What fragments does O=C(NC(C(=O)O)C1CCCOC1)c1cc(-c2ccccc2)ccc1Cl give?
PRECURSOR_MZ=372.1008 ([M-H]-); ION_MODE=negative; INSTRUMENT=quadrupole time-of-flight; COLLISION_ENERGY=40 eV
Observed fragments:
- abundant: 207.069 [C14H9NO-]
- less abundant: 153.070 [C12H9-] 154.076 184.061 [C8H10NO4-] 190.079 208.078 [C14H10NO-] 262.122 [C18H16NO-] 277.112 [C18H15NO2-]
- low abundance: 372.101 [C20H19ClNO4-]
Ion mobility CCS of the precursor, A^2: 195.7
